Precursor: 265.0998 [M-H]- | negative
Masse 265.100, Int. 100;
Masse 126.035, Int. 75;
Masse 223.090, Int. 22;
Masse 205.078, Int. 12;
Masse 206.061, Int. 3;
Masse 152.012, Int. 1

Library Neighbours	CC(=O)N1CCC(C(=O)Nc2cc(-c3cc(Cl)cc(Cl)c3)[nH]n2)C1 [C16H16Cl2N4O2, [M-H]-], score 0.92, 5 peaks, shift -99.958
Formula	C13H15FN2O3
Precursor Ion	C13H14FN2O3-
Fragments	223.090 C11H12FN2O2-; 205.078 C11H10FN2O-
Groups	amide; phenol; benzene ring; pyrrolidine; aryl fluoride
Smiles	CC(=O)N1CCC(C(=O)Nc2cccc(F)c2O)C1
Instrument	Bruker timsTOF Pro 2
Collision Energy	20 eV
Ccs	161.3
